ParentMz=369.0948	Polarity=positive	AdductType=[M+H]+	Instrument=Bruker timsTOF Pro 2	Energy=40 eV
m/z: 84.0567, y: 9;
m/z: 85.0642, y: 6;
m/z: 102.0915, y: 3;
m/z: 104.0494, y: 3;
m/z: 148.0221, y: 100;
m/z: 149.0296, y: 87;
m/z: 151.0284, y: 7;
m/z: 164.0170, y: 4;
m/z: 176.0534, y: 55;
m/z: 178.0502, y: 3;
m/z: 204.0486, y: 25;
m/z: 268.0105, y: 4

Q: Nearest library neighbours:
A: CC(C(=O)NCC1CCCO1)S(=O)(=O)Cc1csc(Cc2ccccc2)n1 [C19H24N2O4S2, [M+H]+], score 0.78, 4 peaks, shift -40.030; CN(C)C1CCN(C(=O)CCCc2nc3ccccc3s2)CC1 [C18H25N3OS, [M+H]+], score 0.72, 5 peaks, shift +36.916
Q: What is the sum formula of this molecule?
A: C16H20N2O4S2
Q: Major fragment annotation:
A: 268.0105 C11H10NO3S2+; 149.0296 C8H7NS+; 148.0221 C8H6NS+; 85.0642 C5H9O+; 84.0567 C5H8O+
Q: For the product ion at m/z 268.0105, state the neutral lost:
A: C5H11NO
Q: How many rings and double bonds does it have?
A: 8
Q: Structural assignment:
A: CC(C(=O)NCC1CCCO1)S(=O)(=O)Cc1nc2ccccc2s1
